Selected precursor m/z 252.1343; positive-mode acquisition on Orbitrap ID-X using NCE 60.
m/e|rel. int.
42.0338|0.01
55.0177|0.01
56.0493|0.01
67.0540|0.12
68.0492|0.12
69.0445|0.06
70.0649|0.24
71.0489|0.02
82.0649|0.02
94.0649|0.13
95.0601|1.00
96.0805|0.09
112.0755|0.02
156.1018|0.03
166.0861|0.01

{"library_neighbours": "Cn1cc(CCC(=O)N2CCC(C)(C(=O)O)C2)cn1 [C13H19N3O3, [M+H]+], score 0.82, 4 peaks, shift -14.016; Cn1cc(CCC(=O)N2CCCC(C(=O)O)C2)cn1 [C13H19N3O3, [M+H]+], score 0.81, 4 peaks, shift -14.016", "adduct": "[M+H]+", "neutral_mass": "251.1270", "formula": "C12H17N3O3", "fragments": "95.0601 C5H7N2+; 94.0649 C6H8N+; 70.0649 C4H8N+; 68.0492 C4H6N+; 67.0540 C5H7+", "diagnostic_ions": "70.0649 = pyrrolinium (proline/pyrrolidine immonium)", "smiles": "CC(C(=O)N1CCCC1CC(=O)O)n1cccn1"}
